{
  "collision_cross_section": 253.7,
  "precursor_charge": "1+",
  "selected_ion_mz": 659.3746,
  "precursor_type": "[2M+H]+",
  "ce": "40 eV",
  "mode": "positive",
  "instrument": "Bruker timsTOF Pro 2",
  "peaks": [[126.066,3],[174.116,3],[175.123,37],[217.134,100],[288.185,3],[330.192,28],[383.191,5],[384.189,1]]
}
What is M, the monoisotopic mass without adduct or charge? 329.1852. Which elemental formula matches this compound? C17H23N5O2. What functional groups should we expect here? amide; aniline nitrogen; benzene ring. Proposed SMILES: CC(=O)N1CC(C)CN(Cc2nc(N(C)C)no2)c2ccccc21.
